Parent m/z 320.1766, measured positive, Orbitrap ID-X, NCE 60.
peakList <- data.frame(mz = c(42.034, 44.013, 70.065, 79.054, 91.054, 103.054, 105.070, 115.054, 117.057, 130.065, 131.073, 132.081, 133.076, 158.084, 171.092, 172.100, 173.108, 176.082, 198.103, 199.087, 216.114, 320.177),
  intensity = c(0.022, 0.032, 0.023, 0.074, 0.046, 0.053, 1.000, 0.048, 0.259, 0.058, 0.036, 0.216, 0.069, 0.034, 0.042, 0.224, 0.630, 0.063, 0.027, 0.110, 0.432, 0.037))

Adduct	[M+H]+
Neutral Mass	319.1685
Fragments	216.114 C12H14N3O+, 199.087 C12H11N2O+, 173.108 C11H13N2+, 172.100 C11H12N2+, 132.081 C9H10N+, 117.057 C8H7N+, 105.070 C8H9+, 79.054 C6H7+
Formula	C20H21N3O
Rdbe	12
Groups	amide; benzene ring; pyrazole
Name	4-(3,5-dimethylpyrazol-1-yl)-N-(1-phenylethyl)benzamide
Smiles	Cc1cc(C)n(-c2ccc(C(=O)NC(C)c3ccccc3)cc2)n1
